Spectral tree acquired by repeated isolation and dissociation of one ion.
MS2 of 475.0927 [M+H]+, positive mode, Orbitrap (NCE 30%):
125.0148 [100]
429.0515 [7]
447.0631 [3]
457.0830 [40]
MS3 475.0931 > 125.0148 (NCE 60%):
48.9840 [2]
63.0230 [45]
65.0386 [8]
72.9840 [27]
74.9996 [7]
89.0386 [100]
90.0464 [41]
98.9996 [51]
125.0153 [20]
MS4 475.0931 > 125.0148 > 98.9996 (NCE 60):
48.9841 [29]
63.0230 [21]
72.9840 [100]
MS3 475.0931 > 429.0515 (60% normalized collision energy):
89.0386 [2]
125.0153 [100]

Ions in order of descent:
C22H21Cl2N4O4+ -(C15H15ClN4O4)-> C7H6Cl+ -(C2H2)-> C5H4Cl+
C22H21Cl2N4O4+ -(C2H6O)-> C20H15Cl2N4O3+
{"formula": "C22H20Cl2N4O4", "class": "Organoheterocyclic compounds > Imidazopyrimidines > Purines and purine derivatives", "smiles": "Cn1c(=O)n(CCCO)c(=O)c2c1nc(Oc1cccc(Cl)c1)n2Cc1ccc(Cl)cc1"}
